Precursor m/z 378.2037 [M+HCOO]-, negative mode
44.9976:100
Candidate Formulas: C18H27N3O3 (+0.8 ppm), C16H32NO4P (-4.2 ppm), C17H32ClNO3 (-4.7 ppm); 9 CHNOPSFCl formulas within 5 ppm
Formula: C18H27N3O3
Smiles: Cc1cc(OCC2CCCN(C(=O)NC3CCOCC3)C2)ccn1
Instrument: Orbitrap ID-X
Collision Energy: NCE 15%
